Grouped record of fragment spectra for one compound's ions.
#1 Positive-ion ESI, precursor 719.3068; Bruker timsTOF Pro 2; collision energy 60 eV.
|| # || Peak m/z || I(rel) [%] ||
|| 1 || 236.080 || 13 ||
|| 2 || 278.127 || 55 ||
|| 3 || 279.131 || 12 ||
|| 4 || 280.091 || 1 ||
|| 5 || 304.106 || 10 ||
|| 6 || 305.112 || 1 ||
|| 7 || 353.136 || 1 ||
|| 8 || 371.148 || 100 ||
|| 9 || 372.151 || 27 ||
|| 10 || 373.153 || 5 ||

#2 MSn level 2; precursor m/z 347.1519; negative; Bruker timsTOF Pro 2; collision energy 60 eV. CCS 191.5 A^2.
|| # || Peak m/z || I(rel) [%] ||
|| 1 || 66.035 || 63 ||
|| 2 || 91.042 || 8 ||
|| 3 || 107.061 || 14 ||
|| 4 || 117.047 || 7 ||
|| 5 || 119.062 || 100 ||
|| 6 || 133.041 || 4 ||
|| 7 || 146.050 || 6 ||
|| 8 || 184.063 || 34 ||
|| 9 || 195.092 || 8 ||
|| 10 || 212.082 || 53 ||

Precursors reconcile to 348.1588 from 719.3068 as [2M+Na]+, 348.1592 from 347.1519 as [M-H]-.
FORMULA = C20H20N4O2
FRAGMENTS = from the [2M+Na]+ precursor, 371.148 C20H20N4NaO2+, 304.106 C16H15N3NaO2+, 278.127 C15H17N3NaO+, 236.080 C12H11N3NaO+
SMILES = NC(=O)CN(Cc1ccccc1)c1cccc(NC(=O)c2ccc[nH]2)c1
